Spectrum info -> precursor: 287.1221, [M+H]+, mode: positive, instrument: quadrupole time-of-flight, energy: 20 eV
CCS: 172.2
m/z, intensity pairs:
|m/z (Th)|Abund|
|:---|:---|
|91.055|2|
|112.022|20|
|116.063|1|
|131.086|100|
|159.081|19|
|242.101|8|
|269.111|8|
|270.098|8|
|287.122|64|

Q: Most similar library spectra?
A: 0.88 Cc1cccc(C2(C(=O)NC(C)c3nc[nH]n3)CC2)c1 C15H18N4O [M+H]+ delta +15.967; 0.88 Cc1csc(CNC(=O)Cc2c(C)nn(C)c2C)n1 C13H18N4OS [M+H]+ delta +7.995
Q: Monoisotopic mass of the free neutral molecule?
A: 286.1140
Q: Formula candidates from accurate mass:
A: C16H18N2OS (+2.9 ppm), C8H22N4O3S2 (+5.2 ppm), C18H19ClO (+8.3 ppm); 32 CHNOPSFCl formulas within 10 ppm
Q: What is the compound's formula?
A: C16H18N2OS
Q: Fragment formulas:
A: 270.098 C16H16NOS+; 269.111 C16H17N2S+; 159.081 C11H11O+; 131.086 C10H11+; 112.022 C5H6NS+
Q: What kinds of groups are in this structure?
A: amide; benzene ring; thiazole
Q: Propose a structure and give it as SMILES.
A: Cc1cccc(C2(C(=O)NCc3csc(C)n3)CC2)c1
